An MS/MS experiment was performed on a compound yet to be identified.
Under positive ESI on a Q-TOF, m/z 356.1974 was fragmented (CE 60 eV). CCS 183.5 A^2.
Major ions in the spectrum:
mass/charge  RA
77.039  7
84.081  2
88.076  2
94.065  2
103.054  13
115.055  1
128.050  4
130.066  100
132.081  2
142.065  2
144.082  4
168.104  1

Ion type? [M+H]+. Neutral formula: C20H25N3O3. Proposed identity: 2-(1H-indol-1-yl)-1-[3-(morpholine-4-carbonyl)piperidin-1-yl]ethan-1-one. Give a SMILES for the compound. O=C(Cn1ccc2ccccc21)N1CCCC(C(=O)N2CCOCC2)C1.
